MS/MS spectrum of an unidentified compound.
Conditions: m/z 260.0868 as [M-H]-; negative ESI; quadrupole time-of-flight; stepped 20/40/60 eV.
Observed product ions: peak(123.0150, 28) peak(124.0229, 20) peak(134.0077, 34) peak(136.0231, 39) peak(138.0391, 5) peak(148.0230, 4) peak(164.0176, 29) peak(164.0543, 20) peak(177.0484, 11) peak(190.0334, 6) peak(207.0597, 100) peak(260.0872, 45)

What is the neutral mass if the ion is [M-H]-? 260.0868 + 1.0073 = 261.0941 Da.
Neutral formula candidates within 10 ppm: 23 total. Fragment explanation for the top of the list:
C13H15N3OS +1.9 ppm, 96%
C10H16FN3O2S -2.5 ppm, 94%
C11H20NO2PS -4.4 ppm, 64%
Rather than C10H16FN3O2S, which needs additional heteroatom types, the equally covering C13H15N3OS is selected (+1.9 ppm, RDBE 8).
The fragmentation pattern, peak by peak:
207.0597 C10H11N2OS-, loss of C3H3N
164.0543 C9H10NS-, loss of C4H4N2O
164.0176 C8H6NOS-, loss of C5H8N2
136.0231 C7H6NS-, loss of C6H8N2O
134.0077 C7H4NS-, loss of C6H10N2O
124.0229 C6H6NS-, loss of C7H8N2O
123.0150 C6H5NS-, loss of C7H9N2O
Solution: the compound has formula C13H15N3OS and SMILES c1ccc2c(c1)SCCN2CC(=O)NCCC#N.
